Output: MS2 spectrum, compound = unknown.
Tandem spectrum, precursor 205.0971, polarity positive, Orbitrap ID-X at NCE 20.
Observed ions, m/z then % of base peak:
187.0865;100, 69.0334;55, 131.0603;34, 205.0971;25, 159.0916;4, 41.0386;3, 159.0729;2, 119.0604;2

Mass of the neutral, [M+H]+ basis: 205.0971 - 1.0073 = 204.0898 Da
Mass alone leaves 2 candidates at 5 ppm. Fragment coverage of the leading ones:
C11H12N2O2 -0.3 ppm, 99%
C6H13ClN6 +3.9 ppm, 2%
Flag: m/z 187.0865 has no C6H13ClN6-derived formula; C11H12N2O2 gives C11H11N2O+.
best_formula=C11H12N2O2 ppm_error=-0.3 rdbe=7
My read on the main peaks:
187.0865 C11H11N2O+, loss of water (H2O)
159.0916 C10H11N2+, loss of formic acid (or H2O + CO) (CH2O2)
131.0603 C8H7N2+, loss of C3H6O2
69.0334 C4H5O+, loss of C7H8N2O
Fragments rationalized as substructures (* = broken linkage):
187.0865 *C(=O)C(C)Cn1ncc2ccccc21
159.0916 *C(C)Cn1ncc2ccccc21
131.0603 *Cn1ncc2ccccc21
69.0334 *CC(C)C(*)=O
These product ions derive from CC(Cn1ncc2ccccc21)C(=O)O, molecular formula C11H12N2O2.
